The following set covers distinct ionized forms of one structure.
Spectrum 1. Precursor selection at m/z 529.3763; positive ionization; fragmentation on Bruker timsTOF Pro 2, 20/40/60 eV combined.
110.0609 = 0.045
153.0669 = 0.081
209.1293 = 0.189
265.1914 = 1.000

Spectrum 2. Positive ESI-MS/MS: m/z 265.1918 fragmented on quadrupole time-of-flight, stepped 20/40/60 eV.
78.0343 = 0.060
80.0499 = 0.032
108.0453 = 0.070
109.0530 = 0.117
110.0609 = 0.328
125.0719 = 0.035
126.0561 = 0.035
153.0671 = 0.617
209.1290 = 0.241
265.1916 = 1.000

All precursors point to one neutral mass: 264.1845 from 529.3763 as [2M+H]+, 264.1845 from 265.1918 as [M+H]+.
Q: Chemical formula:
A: C15H24N2O2
Q: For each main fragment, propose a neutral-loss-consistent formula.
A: from the [2M+H]+ precursor, 265.1914 C15H25N2O2+, 209.1293 C11H17N2O2+, 153.0669 C7H9N2O2+, 110.0609 C6H8NO+
Q: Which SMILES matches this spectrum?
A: CCC(C)N(C(=O)c1ccn(C)c(=O)c1)C(C)CC
